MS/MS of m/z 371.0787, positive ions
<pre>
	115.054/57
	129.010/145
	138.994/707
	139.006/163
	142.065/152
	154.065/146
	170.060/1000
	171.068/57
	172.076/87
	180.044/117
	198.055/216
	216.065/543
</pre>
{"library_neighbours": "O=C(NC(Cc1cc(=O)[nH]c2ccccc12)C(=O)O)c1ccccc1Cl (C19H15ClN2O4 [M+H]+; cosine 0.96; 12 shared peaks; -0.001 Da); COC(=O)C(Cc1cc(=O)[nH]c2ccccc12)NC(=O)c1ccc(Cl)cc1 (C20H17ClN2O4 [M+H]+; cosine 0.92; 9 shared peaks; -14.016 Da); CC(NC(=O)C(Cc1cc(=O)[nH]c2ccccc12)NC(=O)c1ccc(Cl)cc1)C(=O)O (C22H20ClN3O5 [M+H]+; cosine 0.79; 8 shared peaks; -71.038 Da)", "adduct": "[M+H]+", "formula": "C19H15ClN2O4", "class": "Benzenoids > Benzene and substituted derivatives > Benzoic acids and derivatives", "groups": "carboxylic acid; amide; benzene ring; pyridine; aryl chloride", "name": "rebamipide", "smiles": "c1ccc2[nH]c(=O)cc(CC(NC(=O)c3ccc(Cl)cc3)C(=O)O)c2c1", "instrument": "Orbitrap ID-X", "collision_energy": "NCE 60%"}
